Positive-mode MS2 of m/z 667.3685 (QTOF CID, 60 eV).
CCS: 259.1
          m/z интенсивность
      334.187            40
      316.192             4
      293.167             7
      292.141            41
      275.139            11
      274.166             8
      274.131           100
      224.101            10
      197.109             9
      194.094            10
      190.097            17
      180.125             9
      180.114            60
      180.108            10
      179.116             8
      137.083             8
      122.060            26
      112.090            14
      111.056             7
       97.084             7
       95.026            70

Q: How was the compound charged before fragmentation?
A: [2M+H]+
Q: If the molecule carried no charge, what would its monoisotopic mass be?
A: 333.1801
Q: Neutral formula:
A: C16H23N5O3
Q: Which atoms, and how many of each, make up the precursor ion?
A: C32H47N10O6+
Q: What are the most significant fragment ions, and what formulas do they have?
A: 334.187 C16H24N5O3+; 292.141 C13H18N5O3+; 274.131 C13H16N5O2+; 194.094 C9H12N3O2+; 190.097 C10H12N3O+; 180.114 C9H14N3O+; 122.060 C7H8NO+; 95.026 C4H3N2O+
Q: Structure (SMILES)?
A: Cc1noc(CC2(O)CCCN(C(=O)c3ccnn3C(C)C)C2)n1
